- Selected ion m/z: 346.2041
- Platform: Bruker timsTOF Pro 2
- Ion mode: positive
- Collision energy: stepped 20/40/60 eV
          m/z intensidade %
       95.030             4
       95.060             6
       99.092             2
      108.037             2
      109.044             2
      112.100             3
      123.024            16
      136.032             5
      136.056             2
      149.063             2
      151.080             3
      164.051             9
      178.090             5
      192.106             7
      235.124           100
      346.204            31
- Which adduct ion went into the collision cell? [M+H]+
- Which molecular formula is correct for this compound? C18H24FN5O
- Suggested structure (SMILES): CCN1CCN(c2ccc(C(=O)NCc3nccn3C)cc2F)CC1
